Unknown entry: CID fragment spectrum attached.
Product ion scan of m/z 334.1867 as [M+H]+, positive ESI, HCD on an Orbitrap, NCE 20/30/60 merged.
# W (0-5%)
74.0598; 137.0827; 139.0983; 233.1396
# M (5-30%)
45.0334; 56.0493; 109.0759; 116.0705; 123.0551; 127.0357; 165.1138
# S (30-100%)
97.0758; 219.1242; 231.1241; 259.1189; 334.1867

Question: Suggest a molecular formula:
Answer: C16H23N5O3
Question: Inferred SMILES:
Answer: CCc1cc(=O)n(CC(=O)NCCOC)c(-n2nc(C)cc2C)n1
